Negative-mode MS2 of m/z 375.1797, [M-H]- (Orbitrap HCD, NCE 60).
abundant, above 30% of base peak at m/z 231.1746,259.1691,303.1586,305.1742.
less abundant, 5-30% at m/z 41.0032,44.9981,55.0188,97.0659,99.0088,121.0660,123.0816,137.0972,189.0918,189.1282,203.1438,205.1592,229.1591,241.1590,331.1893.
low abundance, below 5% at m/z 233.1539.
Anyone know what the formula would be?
C21H28O6
Assigned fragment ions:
305.1742 C18H25O4-; 303.1586 C18H23O4-; 259.1691 C17H23O2-
How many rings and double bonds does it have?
8
Structure, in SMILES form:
CC12CCC3C(C)(C)C(O)CCC3(C)C1Cc1c(oc(C(=O)O)cc1=O)O2
